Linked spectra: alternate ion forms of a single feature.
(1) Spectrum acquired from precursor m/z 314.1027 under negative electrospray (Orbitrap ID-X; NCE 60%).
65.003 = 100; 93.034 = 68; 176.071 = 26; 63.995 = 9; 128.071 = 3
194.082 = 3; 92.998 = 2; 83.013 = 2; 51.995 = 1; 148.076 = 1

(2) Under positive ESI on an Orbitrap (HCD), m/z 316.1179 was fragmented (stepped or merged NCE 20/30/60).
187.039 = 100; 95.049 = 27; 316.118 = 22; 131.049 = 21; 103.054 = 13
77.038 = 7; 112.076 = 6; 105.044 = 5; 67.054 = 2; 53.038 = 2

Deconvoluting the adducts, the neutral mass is 315.1100 from 314.1027 as [M-H]-, 315.1106 from 316.1179 as [M+H]+.
Question: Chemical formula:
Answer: C17H17NO5
Question: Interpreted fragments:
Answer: from the [M-H]- precursor, 176.071 C10H10NO2-, 93.034 C6H5O-, 65.003 C4HO-, 63.995 C4O-
Question: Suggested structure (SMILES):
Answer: O=C(O)C1CCN(C(=O)c2ccc(Oc3ccccc3)o2)CC1
